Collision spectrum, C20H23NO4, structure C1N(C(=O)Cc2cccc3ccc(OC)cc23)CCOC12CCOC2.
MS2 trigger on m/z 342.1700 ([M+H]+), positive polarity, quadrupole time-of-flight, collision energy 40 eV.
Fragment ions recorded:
mass	Intensity	Annotation
74.0609	4	C3H8NO+
83.0502	9	C5H7O+
126.0919	3	C7H12NO+
128.0629	3	C10H8+
144.1024	6	C7H14NO2+
156.0575	2	C11H8O+
171.0813	100	C12H11O+
CCS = 179.3
